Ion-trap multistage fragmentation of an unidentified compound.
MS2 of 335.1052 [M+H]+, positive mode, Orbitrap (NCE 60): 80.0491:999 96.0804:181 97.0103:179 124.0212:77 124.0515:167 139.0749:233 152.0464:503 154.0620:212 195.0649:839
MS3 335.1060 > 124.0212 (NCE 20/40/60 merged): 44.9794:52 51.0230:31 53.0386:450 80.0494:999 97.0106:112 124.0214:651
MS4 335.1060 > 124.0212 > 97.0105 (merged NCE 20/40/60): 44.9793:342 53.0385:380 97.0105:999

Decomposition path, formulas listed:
C16H19N2O4S+ -(C10H13NO4)-> C6H6NS+ -(CHN)-> C5H5S+
Which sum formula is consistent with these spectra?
C16H18N2O4S
Proposed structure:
C(=NNC(=O)c1cc(OC)c(OC)c(OC)c1)c1ccsc1C
